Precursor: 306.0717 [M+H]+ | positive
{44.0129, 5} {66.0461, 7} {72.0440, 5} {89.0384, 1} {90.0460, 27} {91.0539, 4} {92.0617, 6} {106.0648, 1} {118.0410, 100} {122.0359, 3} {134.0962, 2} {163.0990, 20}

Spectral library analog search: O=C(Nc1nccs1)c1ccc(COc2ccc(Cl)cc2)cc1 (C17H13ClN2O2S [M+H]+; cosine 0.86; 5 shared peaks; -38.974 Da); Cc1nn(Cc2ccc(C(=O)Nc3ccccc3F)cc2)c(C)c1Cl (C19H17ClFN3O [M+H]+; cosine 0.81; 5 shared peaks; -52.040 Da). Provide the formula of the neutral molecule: C16H16ClNOS. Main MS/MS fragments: 163.0990 C10H13NO+; 92.0617 C7H8+; 90.0460 C7H6+. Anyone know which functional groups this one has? amide; thioether; benzene ring; aryl chloride. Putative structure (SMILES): CCNC(=O)c1ccc(CSc2ccc(Cl)cc2)cc1. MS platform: Orbitrap ID-X. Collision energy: NCE 60.
